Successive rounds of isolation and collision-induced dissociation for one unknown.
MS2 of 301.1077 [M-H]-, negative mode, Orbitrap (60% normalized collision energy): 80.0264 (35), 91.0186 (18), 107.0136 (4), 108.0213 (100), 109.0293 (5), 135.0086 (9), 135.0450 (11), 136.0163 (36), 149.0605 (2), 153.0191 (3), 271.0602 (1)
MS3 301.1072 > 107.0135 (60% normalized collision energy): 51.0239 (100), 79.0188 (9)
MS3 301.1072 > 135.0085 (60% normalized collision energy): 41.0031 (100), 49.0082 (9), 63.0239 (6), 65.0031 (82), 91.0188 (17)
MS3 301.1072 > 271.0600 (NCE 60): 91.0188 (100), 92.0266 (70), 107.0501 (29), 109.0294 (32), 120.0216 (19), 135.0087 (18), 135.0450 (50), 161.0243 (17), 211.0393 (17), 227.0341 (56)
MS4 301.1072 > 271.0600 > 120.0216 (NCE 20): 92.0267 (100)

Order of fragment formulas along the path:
C17H17O5- -(C11H14O3)-> C6H3O2-
C17H17O5- -(C10H14O2)-> C7H3O3-
C17H17O5- -(C2H6)-> C15H11O5- -(C8H7O3)-> C7H4O2-
Formula: C17H18O5
Class: Alpha-methyldeoxybenzoin flavonoids
Smiles: COc1cc(OC)cc(C(C)C(=O)c2ccc(O)cc2O)c1
